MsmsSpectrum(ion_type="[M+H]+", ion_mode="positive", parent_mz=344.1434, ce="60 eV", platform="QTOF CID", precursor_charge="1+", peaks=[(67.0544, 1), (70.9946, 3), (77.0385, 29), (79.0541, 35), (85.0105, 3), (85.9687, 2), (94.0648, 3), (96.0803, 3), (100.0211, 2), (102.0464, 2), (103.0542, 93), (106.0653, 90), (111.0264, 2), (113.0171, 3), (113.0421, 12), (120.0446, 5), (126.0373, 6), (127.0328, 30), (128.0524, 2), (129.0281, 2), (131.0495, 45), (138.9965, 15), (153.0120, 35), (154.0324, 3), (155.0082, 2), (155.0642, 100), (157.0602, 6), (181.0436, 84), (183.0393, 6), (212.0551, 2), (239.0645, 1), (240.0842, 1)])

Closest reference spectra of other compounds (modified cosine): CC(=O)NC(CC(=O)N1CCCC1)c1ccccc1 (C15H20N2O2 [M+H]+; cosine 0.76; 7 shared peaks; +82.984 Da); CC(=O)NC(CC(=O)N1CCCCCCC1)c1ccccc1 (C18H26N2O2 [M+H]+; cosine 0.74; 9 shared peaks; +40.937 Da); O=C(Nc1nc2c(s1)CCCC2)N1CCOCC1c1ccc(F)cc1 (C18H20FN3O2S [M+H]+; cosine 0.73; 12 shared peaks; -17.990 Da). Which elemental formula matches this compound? C18H21N3O2S. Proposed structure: N(C(C)=O)C(CC(=O)Nc1nc2c(s1)CCCC2)c1ccccc1. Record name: 3-acetamido-3-phenyl-N-(4,5,6,7-tetrahydro-1,3-benzothiazol-2-yl)propanamide.
